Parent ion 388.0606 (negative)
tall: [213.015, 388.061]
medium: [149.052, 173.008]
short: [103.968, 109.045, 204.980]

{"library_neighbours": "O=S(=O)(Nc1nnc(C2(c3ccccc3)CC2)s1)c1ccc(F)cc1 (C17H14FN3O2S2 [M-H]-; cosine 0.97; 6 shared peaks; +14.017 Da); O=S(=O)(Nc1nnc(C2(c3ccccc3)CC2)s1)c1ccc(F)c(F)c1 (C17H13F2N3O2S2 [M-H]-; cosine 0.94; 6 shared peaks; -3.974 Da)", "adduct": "[M-H]-", "formula": "C18H16FN3O2S2", "fragments": "173.008 C7H6FO2S-; 109.045 C7H6F-", "rdbe": "12", "smiles": "Cc1cc(S(=O)(=O)Nc2nnc(C3(c4ccccc4)CC3)s2)ccc1F", "instrument": "Bruker timsTOF Pro 2", "collision_energy": "stepped 20/40/60 eV", "ccs": "191.3"}
